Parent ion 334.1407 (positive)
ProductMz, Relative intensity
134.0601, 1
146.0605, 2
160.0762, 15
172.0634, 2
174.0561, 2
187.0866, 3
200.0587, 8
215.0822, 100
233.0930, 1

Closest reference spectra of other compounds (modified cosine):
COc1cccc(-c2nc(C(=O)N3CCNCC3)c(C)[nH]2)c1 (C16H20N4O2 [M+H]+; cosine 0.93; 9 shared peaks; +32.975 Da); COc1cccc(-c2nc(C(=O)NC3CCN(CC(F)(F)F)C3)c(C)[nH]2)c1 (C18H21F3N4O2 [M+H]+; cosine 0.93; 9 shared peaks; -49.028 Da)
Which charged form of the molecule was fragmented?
[M+H]+
Which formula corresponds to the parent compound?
C16H19N3O5
Suggested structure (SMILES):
COc1cccc(-c2nc(C(=O)NCC(C)(O)C(=O)O)c(C)[nH]2)c1
Instrument:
Bruker timsTOF Pro 2
Energy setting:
40 eV
Collision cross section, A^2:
183.5
